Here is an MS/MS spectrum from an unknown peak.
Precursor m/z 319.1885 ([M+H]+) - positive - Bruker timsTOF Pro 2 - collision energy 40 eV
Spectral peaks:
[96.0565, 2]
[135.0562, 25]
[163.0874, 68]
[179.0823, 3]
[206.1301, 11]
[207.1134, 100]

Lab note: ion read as [M+H]+, so M = 319.1885 - 1.0073 = 318.1812 Da.
Mass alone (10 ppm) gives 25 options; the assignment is C15H22N6O2, error +2.5 ppm, RDBE 8.
Explained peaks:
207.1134 C11H15N2O2+, loss of C4H8N4
206.1301 C11H16N3O+, loss of C4H7N3O
163.0874 C9H11N2O+, loss of C6H12N4O
135.0562 C7H7N2O+, loss of C8H16N4O
Suggested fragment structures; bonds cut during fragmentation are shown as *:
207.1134 *C(=O)c1nn(CC)c2c1CC(C)OC2C
It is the C15H22N6O2 compound drawn as CCn1nc(C(=O)NCc2nc(C)n[nH]2)c2c1C(C)OC(C)C2.
Closely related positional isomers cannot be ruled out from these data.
